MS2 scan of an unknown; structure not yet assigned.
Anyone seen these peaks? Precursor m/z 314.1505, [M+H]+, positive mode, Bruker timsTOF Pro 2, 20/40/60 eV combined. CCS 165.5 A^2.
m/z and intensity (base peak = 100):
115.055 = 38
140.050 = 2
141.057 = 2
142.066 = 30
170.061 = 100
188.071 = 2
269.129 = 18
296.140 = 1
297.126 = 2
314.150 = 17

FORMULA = C17H19N3O3
NAME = (2S,4S)-4-methoxy-1-(2-methylquinoline-8-carbonyl)pyrrolidine-2-carboxamide
SMILES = COC1CC(C(N)=O)N(C(=O)c2cccc3ccc(C)nc23)C1
